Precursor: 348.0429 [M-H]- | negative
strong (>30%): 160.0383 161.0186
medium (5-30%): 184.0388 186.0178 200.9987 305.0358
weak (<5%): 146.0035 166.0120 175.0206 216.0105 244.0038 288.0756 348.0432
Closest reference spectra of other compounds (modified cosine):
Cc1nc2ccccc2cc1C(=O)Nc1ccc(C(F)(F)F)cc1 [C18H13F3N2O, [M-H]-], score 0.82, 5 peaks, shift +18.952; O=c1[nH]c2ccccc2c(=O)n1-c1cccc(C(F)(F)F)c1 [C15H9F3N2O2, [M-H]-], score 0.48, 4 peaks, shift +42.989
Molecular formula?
C16H10F3N3OS
Assign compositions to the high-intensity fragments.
186.0178 C8H3F3NO-; 160.0383 C7H5F3N-
Propose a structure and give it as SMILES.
C(F)(F)(F)c1ccc(NC(=O)c2csc(-c3ccncc3)n2)cc1
Title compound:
2-(pyridin-4-yl)-N-[4-(trifluoromethyl)phenyl]-1,3-thiazole-4-carboxamide
Instrument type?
Bruker timsTOF Pro 2
CE:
40 eV
Collision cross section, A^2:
179.8
